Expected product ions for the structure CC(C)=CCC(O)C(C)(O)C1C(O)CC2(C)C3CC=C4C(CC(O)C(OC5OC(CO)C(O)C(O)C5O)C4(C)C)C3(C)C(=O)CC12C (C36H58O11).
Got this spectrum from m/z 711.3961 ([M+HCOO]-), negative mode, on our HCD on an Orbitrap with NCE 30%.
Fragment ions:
m/z | RelativeIntensity | assignment
---: | ---: | ---:
161.0455 | 1.00 | C6H9O5-
101.0242 | 0.66 | C4H5O3-
71.0135 | 0.53 | C3H3O2-
113.0243 | 0.35 | C5H5O3-
141.0921 | 0.25 | C8H13O2-
73.0292 | 0.23 | C3H5O2-
159.0301 | 0.18 | C6H7O5-
503.3381 | 0.17 | C30H47O6-
85.0293 | 0.12 | C4H5O2-
59.0135 | 0.11 | C2H3O2-
665.3898 | 0.11 | C36H57O11-
143.0350 | 0.10 | C6H7O4-
